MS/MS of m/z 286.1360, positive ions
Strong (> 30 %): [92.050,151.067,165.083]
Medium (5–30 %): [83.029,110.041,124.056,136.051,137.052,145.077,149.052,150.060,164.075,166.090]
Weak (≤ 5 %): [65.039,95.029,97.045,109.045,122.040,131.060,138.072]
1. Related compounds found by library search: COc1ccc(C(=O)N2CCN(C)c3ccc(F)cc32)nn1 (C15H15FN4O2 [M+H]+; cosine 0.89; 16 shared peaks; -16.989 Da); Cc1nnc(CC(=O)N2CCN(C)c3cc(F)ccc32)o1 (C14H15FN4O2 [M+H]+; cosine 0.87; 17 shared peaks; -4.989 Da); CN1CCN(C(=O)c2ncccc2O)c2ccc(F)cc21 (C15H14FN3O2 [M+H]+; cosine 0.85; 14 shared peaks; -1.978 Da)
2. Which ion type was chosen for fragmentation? [M+H]+
3. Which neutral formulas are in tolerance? C13H17F2N3O2 (-0.6 ppm), C14H21FNO2P (-2.4 ppm), C10H24ClN3O2S (+3.3 ppm), C16H16FN3O (+3.4 ppm), C12H25Cl2NO2 (+8.7 ppm); 21 CHNOPSFCl formulas within 10 ppm
4. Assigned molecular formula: C16H16FN3O
5. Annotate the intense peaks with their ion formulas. 166.090 C9H11FN2+; 165.083 C9H10FN2+; 151.067 C8H8FN2+; 150.060 C8H7FN2+; 149.052 C8H6FN2+; 137.052 C7H6FN2+; 110.041 C6H5FN+; 92.050 C6H6N+
6. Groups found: amide, aniline nitrogen, benzene ring, pyridine, aryl fluoride
7. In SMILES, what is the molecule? Cc1cccc(C(=O)N2CCN(C)c3cc(F)ccc32)n1
8. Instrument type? Bruker timsTOF Pro 2
9. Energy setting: 60 eV
10. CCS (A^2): 165.3
